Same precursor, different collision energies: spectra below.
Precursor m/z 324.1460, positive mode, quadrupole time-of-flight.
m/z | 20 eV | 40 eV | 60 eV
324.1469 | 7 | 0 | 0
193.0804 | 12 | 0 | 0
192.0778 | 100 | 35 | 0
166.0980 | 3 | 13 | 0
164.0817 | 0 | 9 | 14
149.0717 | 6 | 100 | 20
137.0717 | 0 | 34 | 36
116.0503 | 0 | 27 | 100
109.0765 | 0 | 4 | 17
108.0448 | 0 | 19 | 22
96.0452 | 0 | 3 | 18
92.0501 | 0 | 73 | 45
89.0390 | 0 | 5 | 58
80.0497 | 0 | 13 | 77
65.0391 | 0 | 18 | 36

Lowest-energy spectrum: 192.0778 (C9H10N3O2+) on top. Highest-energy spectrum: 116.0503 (C8H6N+) on top.
ADDUCT: [M+H]+
FRAGMENTS: 192.0778 C9H10N3O2+, 166.0980 C8H12N3O+, 149.0717 C8H9N2O+, 137.0717 C7H9N2O+, 116.0503 C8H6N+, 109.0765 C6H9N2+, 108.0448 C6H6NO+, 96.0452 C5H6NO+
FORMULA: C17H17N5O2
SMILES: Cn1cnc2c(c1=O)CCN(C(=O)NCc1ccc(C#N)cc1)C2
